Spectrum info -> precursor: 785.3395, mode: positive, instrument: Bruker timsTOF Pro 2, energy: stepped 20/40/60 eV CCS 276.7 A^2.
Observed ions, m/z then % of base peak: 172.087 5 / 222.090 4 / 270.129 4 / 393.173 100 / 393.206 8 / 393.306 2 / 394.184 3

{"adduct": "[2M+H]+", "neutral_mass": "392.1649", "formula": "C22H21FN4O2", "precursor_ion": "C44H43F2N8O4+", "smiles": "CC(NC(=O)C1CC12CCOc1ccc(F)cc12)c1ccc(-n2cncn2)cc1"}
